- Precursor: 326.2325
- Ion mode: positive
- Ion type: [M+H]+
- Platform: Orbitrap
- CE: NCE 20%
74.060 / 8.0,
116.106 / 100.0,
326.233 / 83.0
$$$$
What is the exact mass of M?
325.2253
Formula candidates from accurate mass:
C18H31NO4 (-0.3 ppm), C16H33F2NOS (+0.4 ppm), C11H31N7O2S (-2.4 ppm), C12H32N5O3P (+2.9 ppm), C19H32FNS (+3.9 ppm); 9 CHNOPSFCl formulas within 5 ppm
Which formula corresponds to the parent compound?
C18H31NO4
For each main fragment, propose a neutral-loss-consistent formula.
116.106 C6H14NO+; 74.060 C3H8NO+
Q: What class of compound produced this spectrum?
Benzene and substituted derivatives / Benzylethers
Groups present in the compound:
alcohol; secondary amine; benzene ring
Which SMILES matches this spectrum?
CC(C)NCC(O)COc1ccc(COCCOC(C)C)cc1
Give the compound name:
Bisoprolol
